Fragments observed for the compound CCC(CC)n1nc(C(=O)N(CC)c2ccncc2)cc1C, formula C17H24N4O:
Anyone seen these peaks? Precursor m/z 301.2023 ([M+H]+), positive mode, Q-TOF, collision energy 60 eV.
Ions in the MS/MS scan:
81.045 6 C4H5N2+
108.056 100
109.040 39 C5H5N2O+
